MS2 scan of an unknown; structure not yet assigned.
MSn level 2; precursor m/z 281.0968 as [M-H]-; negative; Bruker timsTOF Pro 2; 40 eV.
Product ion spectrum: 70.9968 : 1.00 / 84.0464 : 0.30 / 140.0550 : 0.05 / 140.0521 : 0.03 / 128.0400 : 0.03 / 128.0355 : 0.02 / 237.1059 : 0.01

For [M-H]- the neutral molecule weighs 281.0968 + 1.0073 = 282.1041.
Accurate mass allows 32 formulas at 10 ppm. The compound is C13H18N2O3S (+0.9 ppm, 6 rings plus double bonds).
Candidate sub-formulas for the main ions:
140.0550 C7H10NS-, loss of C6H7NO3
84.0464 C4H6NO-, loss of C9H11NO2S
Substructure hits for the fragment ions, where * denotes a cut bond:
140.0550 *Cc1csc(C(C)C)n1
84.0464 *NC(=O)C1CC1*
So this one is 2-({2-[2-(propan-2-yl)-1,3-thiazol-4-yl]ethyl}carbamoyl)cyclopropane-1-carboxylic acid, C13H18N2O3S, with SMILES CC(C)c1nc(CCNC(=O)C2CC2C(=O)O)cs1.
Note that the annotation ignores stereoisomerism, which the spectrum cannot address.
